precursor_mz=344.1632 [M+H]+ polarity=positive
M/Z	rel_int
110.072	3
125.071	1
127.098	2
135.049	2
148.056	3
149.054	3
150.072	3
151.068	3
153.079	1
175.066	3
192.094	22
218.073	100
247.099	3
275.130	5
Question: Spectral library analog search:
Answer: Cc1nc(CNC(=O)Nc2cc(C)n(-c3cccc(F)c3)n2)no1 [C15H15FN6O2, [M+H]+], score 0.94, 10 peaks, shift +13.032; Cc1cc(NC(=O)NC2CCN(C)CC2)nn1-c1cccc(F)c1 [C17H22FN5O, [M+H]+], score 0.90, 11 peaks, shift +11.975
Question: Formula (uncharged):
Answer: C16H18FN7O
Question: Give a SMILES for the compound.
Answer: C(CCn1ccnn1)NC(=O)Nc1cc(C)n(-c2cccc(F)c2)n1
Question: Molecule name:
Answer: 3-[1-(3-fluorophenyl)-5-methyl-1H-pyrazol-3-yl]-1-[3-(1H-1,2,3-triazol-1-yl)propyl]urea
Question: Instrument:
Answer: Bruker timsTOF Pro 2
Question: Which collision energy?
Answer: 40 eV
Question: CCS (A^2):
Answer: 181.7
